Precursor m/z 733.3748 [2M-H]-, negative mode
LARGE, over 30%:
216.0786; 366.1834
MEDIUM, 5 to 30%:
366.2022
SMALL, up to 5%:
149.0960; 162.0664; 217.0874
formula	C21H25N3O3
fragments	366.1834 C21H24N3O3-, 216.0786 C11H10N3O2-, 162.0664 C8H8N3O-, 149.0960 C10H13O-
groups	amide, lactam, benzene ring, pyridine
smiles	Cc1ccc(C(C)C)c(OC(C)C(=O)N2CC(=O)Nc3c(C)ccnc32)c1
name	8-methyl-4-{2-[5-methyl-2-(propan-2-yl)phenoxy]propanoyl}-1H,2H,3H,4H-pyrido[2,3-b]pyrazin-2-one
instrument	Bruker timsTOF Pro 2
collision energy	20/40/60 eV combined
ccs	273.7
